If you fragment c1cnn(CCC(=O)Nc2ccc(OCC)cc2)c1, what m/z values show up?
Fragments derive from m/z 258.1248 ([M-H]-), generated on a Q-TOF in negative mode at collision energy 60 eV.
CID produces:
67.0308:13 78.0341:100 106.0296:53 118.0404:4 134.0242:64 135.0337:4
CCS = 166.8
